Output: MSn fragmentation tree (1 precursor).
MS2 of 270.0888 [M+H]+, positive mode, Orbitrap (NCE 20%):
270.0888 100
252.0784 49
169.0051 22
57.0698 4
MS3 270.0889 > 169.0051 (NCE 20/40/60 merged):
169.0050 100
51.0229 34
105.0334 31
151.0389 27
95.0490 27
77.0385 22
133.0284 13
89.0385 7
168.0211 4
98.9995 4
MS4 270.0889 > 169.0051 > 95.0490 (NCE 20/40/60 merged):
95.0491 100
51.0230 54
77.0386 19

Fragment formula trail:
C13H17ClNO3+ -(C5H11NO)-> C8H6ClO2+
1. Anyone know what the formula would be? C13H16ClNO3
2. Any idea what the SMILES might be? CC(C)(C)C(=O)NCc1ccc(Cl)c(C(=O)O)c1
3. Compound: 2-chloro-5-[(2,2-dimethylpropanamido)methyl]benzoic acid
